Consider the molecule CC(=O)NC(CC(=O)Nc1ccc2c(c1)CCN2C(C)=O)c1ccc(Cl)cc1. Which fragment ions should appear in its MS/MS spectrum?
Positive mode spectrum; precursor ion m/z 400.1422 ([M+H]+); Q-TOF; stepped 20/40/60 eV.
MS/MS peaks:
<pre>
  133.076 <46>
  135.092 <19>
  137.016 <13>
  140.026 <51>
  165.010 <40>
  175.087 <16>
  177.103 <100>
  182.037 <23>
  224.048 <17>
  341.104 <14>
</pre>
CCS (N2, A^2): 197.4
